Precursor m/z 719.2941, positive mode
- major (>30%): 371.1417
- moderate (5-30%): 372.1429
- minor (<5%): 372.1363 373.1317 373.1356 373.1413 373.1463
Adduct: [2M+Na]+
Formula: C18H24N2O3S
Instrument: Bruker timsTOF Pro 2
Collision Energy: 20 eV
Ccs: 262.2
